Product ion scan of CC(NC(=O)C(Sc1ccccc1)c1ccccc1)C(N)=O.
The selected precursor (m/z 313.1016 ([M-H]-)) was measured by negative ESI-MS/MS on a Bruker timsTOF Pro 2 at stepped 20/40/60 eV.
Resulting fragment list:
199.0588 100 C13H11S-
122.0199 18 C7H6S-
113.0393 4
113.0355 32 C4H5N2O2-
